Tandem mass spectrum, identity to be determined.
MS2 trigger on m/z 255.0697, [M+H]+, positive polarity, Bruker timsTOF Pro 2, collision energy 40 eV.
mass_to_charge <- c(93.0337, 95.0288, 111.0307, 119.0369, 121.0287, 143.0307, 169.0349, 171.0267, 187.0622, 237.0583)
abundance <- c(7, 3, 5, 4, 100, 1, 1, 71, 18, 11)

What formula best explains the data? C10H8F2N4O2. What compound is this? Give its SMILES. O=C(Nc1nnc[nH]1)c1ccc(OC(F)F)cc1.
